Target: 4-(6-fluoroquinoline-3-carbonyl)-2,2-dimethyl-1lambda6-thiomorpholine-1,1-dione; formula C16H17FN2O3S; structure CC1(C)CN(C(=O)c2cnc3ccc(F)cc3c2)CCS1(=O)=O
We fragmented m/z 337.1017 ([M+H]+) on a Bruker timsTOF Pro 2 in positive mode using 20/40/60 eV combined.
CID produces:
strong (>30%): 176.052 337.103
medium (5-30%): 146.041 147.049 148.057 161.065 217.078
weak (<5%): 174.036
CCS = 179.1
